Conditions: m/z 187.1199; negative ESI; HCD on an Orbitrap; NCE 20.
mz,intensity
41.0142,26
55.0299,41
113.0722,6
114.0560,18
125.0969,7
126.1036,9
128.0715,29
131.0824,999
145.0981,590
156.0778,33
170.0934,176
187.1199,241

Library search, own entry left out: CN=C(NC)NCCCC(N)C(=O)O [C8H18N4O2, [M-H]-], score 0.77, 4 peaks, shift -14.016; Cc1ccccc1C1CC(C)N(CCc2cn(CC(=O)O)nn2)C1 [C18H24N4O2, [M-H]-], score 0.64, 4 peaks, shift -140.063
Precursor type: [M-H]-
Best-fit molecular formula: C7H16N4O2
Annotate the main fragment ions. 170.0934 C7H12N3O2-; 131.0824 C5H11N2O2-; 55.0299 C2H3N2-
What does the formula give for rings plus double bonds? 2
